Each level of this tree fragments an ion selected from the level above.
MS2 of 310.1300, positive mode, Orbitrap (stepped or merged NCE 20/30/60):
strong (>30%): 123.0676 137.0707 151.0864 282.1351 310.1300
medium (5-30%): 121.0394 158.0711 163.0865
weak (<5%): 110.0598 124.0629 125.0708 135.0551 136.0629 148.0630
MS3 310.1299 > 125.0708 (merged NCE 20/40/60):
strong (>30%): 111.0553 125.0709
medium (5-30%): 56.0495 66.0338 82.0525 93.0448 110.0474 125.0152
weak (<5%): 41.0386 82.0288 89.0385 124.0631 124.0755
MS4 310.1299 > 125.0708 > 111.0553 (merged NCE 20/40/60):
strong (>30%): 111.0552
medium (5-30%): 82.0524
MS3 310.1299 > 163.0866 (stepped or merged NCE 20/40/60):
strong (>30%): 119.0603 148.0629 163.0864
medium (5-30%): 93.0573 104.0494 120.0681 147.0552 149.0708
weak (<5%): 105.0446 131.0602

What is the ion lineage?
C16H16N5O2+ -(C10H7N3O)-> C6H9N2O+ -(CH2)-> C5H7N2O+
C16H16N5O2+ -(C7H5N3O)-> C9H11N2O+
- Which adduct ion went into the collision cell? [M+H]+
- Candidate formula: C16H15N5O2
- What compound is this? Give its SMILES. O=C1CN(c2ccc(C#N)cn2)CCN1c1ccnc(OC)c1
